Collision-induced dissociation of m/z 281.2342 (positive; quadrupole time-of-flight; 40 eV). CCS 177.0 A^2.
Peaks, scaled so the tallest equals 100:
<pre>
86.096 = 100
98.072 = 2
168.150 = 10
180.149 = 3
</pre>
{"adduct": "[M+H]+", "formula": "C15H28N4O", "smiles": "CC(C)N(C)CC(=O)Nc1cc(CC(C)(C)C)nn1C"}
